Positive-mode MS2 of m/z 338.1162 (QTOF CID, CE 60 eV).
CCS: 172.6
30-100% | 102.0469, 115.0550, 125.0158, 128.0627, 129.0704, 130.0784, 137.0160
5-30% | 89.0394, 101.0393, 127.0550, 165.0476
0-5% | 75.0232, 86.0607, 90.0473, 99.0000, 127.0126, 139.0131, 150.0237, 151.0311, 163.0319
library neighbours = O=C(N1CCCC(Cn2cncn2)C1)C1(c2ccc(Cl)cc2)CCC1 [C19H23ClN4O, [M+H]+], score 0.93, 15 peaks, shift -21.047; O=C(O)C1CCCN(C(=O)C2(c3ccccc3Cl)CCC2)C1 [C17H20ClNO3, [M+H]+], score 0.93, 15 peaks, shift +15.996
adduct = [M+H]+
neutral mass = 337.1081
formula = C17H20ClNO4
fragments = 137.0160 C8H6Cl+, 130.0784 C10H10+, 129.0704 C10H9+, 125.0158 C7H6Cl+, 115.0550 C9H7+
smiles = C(=O)(N1CCOC(CC(=O)O)C1)C1(c2cccc(Cl)c2)CCC1
